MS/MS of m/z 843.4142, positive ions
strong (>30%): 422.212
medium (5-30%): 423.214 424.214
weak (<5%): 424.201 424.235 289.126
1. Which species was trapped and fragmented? [2M+H]+
2. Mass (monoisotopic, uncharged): 421.2035
3. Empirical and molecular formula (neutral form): C21H31N3O4S
4. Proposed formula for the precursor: C42H63N6O8S2+
5. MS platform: Bruker timsTOF Pro 2
6. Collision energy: 40 eV
7. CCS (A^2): 286.4
